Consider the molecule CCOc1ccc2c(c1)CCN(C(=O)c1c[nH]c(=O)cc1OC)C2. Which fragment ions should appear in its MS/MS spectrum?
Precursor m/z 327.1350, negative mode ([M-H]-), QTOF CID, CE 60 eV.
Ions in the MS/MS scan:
• 146.0617;100%
• 144.0456;14%
• 131.0378;17%
• 124.0407;42%
• 122.0250;7%
• 119.0504;11%
• 109.0170;65%
• 81.0220;24%
Collision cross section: 190.4
